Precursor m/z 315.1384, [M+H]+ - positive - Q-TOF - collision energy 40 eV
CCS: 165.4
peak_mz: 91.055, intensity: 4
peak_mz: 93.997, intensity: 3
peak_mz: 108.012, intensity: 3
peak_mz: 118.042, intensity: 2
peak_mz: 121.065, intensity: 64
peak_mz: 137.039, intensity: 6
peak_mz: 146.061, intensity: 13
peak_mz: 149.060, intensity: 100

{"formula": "C14H22N2O4S", "smiles": "COC(=O)c1ccc(CN(C)S(=O)(=O)N(C)C(C)C)cc1"}
